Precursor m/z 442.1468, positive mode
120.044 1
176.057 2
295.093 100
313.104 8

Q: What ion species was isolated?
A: [M+H]+
Q: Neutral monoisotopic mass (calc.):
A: 441.1397
Q: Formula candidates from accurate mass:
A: C19H19N7O6 (-0.4 ppm), C27H23NO3S (-0.8 ppm), C14H25ClF5N5OS (+1.5 ppm), C14H28ClF4N5S2 (-3.5 ppm); 109 CHNOPSFCl formulas within 5 ppm
Q: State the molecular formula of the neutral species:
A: C19H19N7O6
Q: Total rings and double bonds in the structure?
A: 14
Q: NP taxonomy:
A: Alkaloids / Pseudoalkaloids / pteridine alkaloids
Q: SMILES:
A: Nc1nc(=O)c2nc(CNc3ccc(C(=O)NC(CCC(=O)O)C(=O)O)cc3)cnc2[nH]1
Q: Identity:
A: 2-((4-((2-Amino-4-Oxo-1H-Pteridin-6-Yl)Methylamino)Benzoyl)Amino)Pentanedioic Acid
Q: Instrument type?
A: Orbitrap ID-X
Q: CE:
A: NCE 20
